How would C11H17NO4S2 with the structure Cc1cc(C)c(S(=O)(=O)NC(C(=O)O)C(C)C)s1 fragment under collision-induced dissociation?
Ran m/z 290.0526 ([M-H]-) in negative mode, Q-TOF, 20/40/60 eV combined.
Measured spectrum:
Peak m/z	abundance	ion
70.997	86
77.966	141	NO2S-
111.027	1000	C6H7S-
174.989	713	C6H7O2S2-
190.000	733	C6H8NO2S2-
290.053	696	C11H16NO4S2-
CCS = 162.3
